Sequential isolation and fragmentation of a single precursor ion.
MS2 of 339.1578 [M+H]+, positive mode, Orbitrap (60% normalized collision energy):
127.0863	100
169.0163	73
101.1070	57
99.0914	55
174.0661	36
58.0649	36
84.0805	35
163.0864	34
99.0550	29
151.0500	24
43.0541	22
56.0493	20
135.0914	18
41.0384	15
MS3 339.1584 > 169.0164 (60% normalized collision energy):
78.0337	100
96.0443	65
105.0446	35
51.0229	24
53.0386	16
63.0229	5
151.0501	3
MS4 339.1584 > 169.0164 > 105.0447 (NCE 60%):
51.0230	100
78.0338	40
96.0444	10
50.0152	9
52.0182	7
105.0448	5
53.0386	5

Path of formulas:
C16H24ClN4O2+ -(C9H18N2O)-> C7H6ClN2O+ -(CHClO)-> C6H5N2+
1. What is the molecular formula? C16H23ClN4O2
2. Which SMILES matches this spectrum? Cc1c(Cl)cncc1NC(=O)N1CCCN(C(=O)C(C)C)CC1
